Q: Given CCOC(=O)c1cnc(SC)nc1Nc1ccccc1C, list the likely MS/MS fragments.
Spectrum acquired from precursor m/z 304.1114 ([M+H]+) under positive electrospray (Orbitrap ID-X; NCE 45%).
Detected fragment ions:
105.070:32 142.065:133 157.076:33 158.060:53 159.092:79 185.071:998 203.081:301 225.090:64 232.090:83 258.069:999 276.080:397
